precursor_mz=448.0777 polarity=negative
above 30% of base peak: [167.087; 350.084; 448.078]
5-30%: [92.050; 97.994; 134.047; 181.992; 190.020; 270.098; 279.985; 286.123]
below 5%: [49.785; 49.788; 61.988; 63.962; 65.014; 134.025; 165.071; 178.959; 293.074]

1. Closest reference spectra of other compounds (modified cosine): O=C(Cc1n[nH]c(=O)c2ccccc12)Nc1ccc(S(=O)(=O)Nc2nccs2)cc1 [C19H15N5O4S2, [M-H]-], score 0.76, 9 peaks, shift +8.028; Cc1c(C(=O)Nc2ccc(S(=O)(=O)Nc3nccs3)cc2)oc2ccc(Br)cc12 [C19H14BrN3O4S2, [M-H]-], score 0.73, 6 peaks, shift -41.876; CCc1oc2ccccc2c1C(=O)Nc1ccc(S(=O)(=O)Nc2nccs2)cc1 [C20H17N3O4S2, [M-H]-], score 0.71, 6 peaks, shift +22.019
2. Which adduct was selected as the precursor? [M-H]-
3. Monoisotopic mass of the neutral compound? 449.0868
4. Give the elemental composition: C23H19N3O3S2
5. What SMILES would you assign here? O=C(Nc1ccc(S(=O)(=O)Nc2nccs2)cc1)C(c1ccccc1)c1ccccc1
6. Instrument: Orbitrap ID-X
7. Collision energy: NCE 20/30/60 merged
